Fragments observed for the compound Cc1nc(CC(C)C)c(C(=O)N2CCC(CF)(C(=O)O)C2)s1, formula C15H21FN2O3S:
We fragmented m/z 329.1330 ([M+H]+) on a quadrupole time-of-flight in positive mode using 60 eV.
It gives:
70.995,18 72.003,21 77.039,91 79.054,65 80.050,15 82.065,36
85.011,15 97.011,22 102.071,23 110.060,16 112.022,15 113.030,100
113.042,16 123.027,17 164.053,17 182.064,13
